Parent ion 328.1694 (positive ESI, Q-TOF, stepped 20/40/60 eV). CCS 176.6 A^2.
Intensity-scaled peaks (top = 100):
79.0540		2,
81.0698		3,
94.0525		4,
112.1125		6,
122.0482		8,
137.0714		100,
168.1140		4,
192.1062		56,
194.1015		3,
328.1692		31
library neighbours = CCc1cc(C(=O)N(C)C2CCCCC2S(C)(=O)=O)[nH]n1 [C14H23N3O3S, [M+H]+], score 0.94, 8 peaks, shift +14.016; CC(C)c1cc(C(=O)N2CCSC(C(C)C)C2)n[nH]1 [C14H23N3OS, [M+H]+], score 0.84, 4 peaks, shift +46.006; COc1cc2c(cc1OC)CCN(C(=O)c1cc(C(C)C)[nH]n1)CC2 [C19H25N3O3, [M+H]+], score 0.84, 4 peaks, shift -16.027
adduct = [M+H]+
formula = C15H25N3O3S
precursor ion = C15H26N3O3S+
smiles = CC(C)c1cc(C(=O)N(C)C2CCCCC2S(C)(=O)=O)n[nH]1
